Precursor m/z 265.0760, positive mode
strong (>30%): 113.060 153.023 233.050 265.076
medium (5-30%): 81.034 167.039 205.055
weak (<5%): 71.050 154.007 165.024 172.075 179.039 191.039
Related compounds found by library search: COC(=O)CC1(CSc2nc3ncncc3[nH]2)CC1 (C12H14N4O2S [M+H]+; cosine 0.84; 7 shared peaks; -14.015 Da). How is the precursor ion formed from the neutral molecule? [M+H]+. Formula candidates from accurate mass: C7H15ClF2N2O4 (-0.4 ppm), C8H13FN4O3S (-2.0 ppm), C11H12N4O2S (+2.4 ppm), C10H14ClFN2O3 (+3.9 ppm), C8H16ClF3N2S (+4.7 ppm); 29 CHNOPSFCl formulas within 10 ppm. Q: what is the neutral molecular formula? C11H12N4O2S. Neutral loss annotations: CH4O (methanol) to 233.050. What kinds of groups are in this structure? ester; methoxy; thioether; imidazole; pyrimidine. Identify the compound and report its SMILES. COC(=O)C(Sc1nc2ncncc2[nH]1)C1CC1. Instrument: Bruker timsTOF Pro 2. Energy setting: 20 eV.
